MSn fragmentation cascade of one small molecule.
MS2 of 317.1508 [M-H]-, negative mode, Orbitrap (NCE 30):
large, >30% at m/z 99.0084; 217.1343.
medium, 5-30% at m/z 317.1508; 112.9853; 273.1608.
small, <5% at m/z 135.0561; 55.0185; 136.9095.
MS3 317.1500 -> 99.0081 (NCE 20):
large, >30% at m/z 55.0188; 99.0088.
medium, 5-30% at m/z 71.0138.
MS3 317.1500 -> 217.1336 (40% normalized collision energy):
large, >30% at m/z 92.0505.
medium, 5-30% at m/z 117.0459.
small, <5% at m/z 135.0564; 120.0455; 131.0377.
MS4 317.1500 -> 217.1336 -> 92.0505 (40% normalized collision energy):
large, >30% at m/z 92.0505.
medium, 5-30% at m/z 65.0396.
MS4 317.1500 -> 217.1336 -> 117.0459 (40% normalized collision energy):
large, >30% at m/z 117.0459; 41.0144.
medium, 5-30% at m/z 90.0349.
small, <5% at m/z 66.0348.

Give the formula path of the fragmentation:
C17H21N2O4- -(C13H18N2O)-> C4H3O3-
C17H21N2O4- -(C4H4O3)-> C13H17N2O- -(C7H11NO)-> C6H6N-
C17H21N2O4- -(C4H4O3)-> C13H17N2O- -(C6H12O)-> C7H5N2-
1. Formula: C17H22N2O4
2. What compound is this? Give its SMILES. O=C(O)CCC(=O)Nc1ccccc1C(=O)N1CCCCCC1
